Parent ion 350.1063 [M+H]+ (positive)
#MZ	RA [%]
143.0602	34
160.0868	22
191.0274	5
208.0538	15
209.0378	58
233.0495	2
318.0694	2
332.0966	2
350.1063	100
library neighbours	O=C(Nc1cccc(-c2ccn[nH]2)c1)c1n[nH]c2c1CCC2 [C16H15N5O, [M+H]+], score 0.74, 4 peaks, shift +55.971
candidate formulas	C15H13F2N5O3 (+1.1 ppm), C10H16F5N5OS (-1.6 ppm), C18H15N5OS (-2.0 ppm), C15H21F2NO2S2 (+2.4 ppm); 41 CHNOPSFCl formulas within 5 ppm
formula	C18H15N5OS
precursor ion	C18H16N5OS+
name	N'-(1H-indol-3-ylmethylene)-3-(5-methyl-2-thienyl)-1H-pyrazole-5-carbohydrazide
smiles	Cc1ccc(-c2cc(C(=O)NN=Cc3c[nH]c4ccccc34)n[nH]2)s1
instrument	Orbitrap ID-X
collision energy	NCE 20
